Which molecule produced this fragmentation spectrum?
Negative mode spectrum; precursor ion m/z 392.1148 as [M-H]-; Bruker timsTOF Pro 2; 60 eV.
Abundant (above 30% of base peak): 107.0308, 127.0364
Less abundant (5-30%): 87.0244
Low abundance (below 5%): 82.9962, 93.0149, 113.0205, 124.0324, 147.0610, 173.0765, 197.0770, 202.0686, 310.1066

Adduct [M-H]- -> M = 392.1148 + 1.0073 = 393.1221 Da
formula_candidates=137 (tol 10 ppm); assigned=C20H21F2NO3S; error=+2.7 ppm; rdbe=10
With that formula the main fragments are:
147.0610 C10H8F-, loss of C10H12FNO3S
127.0364 C7H5F2-, loss of C13H15NO3S
107.0308 C7H4F-, loss of C13H16FNO3S
93.0149 C6H2F-, loss of C14H18FNO3S
87.0244 C7H3-, loss of C13H17F2NO3S
Fragment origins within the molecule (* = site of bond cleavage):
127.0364 *Cc1ccc(F)cc1F
The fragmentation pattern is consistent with C(=O)(O)c1sccc1CN1C2CCC1CC(O)(Cc1ccc(F)cc1F)C2, formula C20H21F2NO3S.
